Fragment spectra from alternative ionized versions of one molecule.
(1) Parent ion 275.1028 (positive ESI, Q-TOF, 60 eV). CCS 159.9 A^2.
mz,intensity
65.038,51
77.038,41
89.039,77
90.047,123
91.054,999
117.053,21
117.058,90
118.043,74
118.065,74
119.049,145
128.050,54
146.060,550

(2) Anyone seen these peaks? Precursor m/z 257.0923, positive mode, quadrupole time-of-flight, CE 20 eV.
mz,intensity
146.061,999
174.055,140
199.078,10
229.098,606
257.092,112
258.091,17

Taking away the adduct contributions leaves 274.0955 from 275.1028 as [M+H]+; 274.0956 from 257.0923 as [M+H-H2O]+.
{"formula": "C14H14N2O4", "fragments": "from the [M+H-H2O]+ precursor, 229.098 C13H13N2O2+, 174.055 C10H8NO2+, 146.061 C9H8NO+", "smiles": "O=C(CN1Cc2ccccc2C1=O)NC1(C(=O)O)CC1", "name": "1-[2-(1-oxo-2,3-dihydro-1H-isoindol-2-yl)acetamido]cyclopropane-1-carboxylic acid"}
